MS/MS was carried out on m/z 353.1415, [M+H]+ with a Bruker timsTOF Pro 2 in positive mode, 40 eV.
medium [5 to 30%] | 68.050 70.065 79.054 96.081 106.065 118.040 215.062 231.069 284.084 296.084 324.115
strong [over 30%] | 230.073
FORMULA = C19H17FN4O2
PRECURSOR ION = C19H18FN4O2+
FRAGMENTS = 324.115 C18H15FN3O2+; 296.084 C16H11FN3O2+; 284.084 C15H11FN3O2+; 230.073 C12H9FN3O+; 118.040 C6H4N3+; 96.081 C6H10N+; 70.065 C4H8N+; 68.050 C4H6N+
RDBE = 13
SMILES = C1NCCC12CC2c1nc(-c2ccc(Oc3ccc(F)cc3)nc2)no1
NAME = 1-{3-[6-(4-fluorophenoxy)pyridin-3-yl]-1,2,4-oxadiazol-5-yl}-5-azaspiro[2.4]heptane
